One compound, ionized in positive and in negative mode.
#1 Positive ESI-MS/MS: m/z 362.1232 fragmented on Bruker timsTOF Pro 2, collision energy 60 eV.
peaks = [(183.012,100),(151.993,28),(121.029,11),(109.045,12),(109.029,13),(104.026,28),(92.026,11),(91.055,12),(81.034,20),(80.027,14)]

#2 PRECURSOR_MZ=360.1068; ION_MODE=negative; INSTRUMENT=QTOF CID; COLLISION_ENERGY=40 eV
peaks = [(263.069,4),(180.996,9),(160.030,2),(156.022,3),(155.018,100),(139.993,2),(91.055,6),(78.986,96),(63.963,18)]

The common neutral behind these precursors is 361.1159 from 362.1232 as [M+H]+; 361.1141 from 360.1068 as [M-H]-.
Molecular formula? C19H20FNO3S. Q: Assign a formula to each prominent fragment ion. from the [M-H]- precursor, 180.996 C8H5O3S-; 155.018 C7H7O2S-; 91.055 C7H7-; 78.986 CH3O2S-; 63.963 O2S-. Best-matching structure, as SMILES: CS(=O)(=O)c1ccccc1C(=O)NC1CCC(c2cccc(F)c2)C1.
